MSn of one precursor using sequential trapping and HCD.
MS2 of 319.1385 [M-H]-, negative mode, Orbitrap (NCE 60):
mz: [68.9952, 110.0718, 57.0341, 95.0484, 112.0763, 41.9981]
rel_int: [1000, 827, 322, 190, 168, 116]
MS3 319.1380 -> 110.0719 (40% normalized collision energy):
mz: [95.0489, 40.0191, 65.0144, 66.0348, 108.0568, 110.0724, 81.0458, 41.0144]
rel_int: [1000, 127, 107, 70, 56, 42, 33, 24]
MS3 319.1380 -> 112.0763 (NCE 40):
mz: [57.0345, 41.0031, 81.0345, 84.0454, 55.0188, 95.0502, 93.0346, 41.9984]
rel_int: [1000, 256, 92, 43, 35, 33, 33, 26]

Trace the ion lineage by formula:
C13H18F3N4O2- -(C8H10F3NO2)-> C5H8N3-
C13H18F3N4O2- -(C7H8F3N3O)-> C6H10NO-
Q: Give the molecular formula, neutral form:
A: C13H19F3N4O2
Q: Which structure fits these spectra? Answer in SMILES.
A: Cc1cc(NC(=O)N2CCCC(O)(C(F)(F)F)CC2)n(C)n1
